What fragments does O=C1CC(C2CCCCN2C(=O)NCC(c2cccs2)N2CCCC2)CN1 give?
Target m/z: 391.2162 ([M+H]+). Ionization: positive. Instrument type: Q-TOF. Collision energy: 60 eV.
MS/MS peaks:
84.0817 | 374 "C5H10N+" / 112.0767 | 406 "C6H10NO+" / 124.1131 | 274 "C8H14N+" / 138.0922 | 112 "C8H12NO+" / 150.0920 | 954 "C9H12NO+" / 152.1078 | 559 "C9H14NO+" / 169.1347 | 205 "C9H17N2O+" / 195.1136 | 1000 "C10H15N2O2+"
